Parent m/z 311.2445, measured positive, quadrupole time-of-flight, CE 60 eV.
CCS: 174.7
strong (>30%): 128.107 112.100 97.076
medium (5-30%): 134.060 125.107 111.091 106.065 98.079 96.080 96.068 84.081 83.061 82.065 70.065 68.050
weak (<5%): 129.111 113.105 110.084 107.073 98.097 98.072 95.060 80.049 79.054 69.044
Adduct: [M+H]+
Formula: C16H30N4O2
Smiles: CC1COCCN1CCN1CCN(CC(=O)NC2CC2)CC1
